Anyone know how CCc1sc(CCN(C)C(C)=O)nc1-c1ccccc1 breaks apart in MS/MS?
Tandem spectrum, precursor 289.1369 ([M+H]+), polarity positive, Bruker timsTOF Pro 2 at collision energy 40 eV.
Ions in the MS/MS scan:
216.085 / 100 (C13H14NS+)
135.027 / 15
201.061 / 12 (C12H11NS+)
200.054 / 7 (C12H10NS+)
129.070 / 6
218.082 / 6
204.085 / 5 (C12H14NS+)
162.050 / 2
